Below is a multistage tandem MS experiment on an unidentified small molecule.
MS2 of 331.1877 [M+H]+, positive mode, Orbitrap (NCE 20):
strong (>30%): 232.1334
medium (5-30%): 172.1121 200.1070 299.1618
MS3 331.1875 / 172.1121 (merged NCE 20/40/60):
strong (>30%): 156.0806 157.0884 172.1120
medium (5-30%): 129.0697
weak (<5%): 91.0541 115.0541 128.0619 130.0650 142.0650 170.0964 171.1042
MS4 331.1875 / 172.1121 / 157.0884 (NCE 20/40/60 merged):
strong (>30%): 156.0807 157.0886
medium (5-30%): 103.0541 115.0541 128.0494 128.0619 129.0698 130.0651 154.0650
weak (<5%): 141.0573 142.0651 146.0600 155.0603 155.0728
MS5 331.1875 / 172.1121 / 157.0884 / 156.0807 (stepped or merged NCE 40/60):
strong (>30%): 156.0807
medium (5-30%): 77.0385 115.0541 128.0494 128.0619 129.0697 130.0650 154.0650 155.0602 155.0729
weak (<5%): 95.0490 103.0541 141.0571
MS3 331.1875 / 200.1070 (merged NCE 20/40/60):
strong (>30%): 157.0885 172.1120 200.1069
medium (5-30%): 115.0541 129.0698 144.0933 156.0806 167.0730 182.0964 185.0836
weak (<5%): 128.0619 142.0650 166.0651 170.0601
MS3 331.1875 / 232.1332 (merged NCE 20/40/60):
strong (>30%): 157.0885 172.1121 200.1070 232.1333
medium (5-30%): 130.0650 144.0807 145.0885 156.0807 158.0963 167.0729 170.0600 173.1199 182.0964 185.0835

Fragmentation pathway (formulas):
C16H23N6O2+, minus C4H9N5O2 gives C12H14N+, minus CH3 gives C11H11N+, minus H gives C11H10N+
C16H23N6O2+, minus C3H9N5O gives C13H14NO+
C16H23N6O2+, minus C2H5N5 gives C14H18NO2+
Q: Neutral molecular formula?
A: C16H22N6O2
Q: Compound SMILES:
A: COC(=O)N1CCCC(Nc2nnn(C)n2)c2cc(C)cc(C)c21
